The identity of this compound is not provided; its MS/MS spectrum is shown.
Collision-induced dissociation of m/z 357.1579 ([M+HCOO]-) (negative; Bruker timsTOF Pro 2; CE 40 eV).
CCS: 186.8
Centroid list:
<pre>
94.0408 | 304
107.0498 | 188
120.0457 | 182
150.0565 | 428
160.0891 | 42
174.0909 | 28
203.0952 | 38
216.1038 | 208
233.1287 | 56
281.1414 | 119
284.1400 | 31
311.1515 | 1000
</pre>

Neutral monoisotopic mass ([M+HCOO]-): 357.1579 - 44.9982 = 312.1597 Da
Formula: C17H20N4O2, +3.4 ppm, RDBE 10 (one of 31 candidates at 10 ppm).
Taking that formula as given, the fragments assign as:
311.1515 C17H19N4O2-, loss of formic acid from the adduct (CH2O2)
281.1414 C16H17N4O-, loss of C2H4O3
216.1038 C13H14NO2-, loss of C5H7N3O2
150.0565 C8H8NO2-, loss of C10H13N3O2
120.0457 C7H6NO-, loss of C11H15N3O3
107.0498 C7H7O-, loss of C11H14N4O3
94.0408 C4H4N3-, loss of C14H17NO4
The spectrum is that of 3-(hydroxymethyl)-N-{[1-(pyridazin-3-yl)pyrrolidin-2-yl]methyl}benzamide, C17H20N4O2, SMILES C(O)c1cccc(C(=O)NCC2CCCN2c2cccnn2)c1.
